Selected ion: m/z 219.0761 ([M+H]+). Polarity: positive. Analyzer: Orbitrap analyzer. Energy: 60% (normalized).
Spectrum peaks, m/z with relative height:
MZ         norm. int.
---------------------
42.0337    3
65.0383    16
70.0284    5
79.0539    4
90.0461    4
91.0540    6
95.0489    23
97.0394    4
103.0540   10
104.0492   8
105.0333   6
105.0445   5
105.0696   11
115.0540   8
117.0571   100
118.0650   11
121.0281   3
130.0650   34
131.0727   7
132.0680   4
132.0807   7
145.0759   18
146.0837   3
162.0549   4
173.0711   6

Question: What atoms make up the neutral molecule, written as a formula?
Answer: C11H10N2O3
Question: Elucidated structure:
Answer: Cc1c[nH]c(=O)n1-c1ccc(C(=O)O)cc1
Question: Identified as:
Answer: 4-(5-methyl-2-oxo-2,3-dihydro-1H-imidazol-1-yl)benzoic acid
